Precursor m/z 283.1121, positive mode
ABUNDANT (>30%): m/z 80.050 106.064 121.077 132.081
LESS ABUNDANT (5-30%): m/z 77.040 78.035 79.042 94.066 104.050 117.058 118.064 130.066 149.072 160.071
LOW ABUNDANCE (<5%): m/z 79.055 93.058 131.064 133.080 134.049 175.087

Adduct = [M+H]+
Candidate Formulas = C13H18N2O3S (+3.6 ppm), C10H22N2O3S2 (-8.4 ppm), C8H16F2N6OS (-9.3 ppm); 31 CHNOPSFCl formulas within 10 ppm
Formula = C13H18N2O3S
Groups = amide, sulfone, pyridine
Smiles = c1cncc(C(C)NC(=O)C2(S(C)(=O)=O)CCC2)c1
Instrument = Bruker timsTOF Pro 2
Collision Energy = 60 eV
Ccs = 163.0
